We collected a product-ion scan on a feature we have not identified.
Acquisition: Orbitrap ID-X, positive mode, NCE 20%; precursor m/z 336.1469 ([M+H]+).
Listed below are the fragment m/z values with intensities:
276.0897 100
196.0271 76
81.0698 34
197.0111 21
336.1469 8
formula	C17H22ClN3O2
rdbe	8
groups	amide; pyridine; imidazole; aryl chloride
smiles	CC(C)OC1CCC(NC(=O)c2ncc3cc(Cl)ccn23)CC1
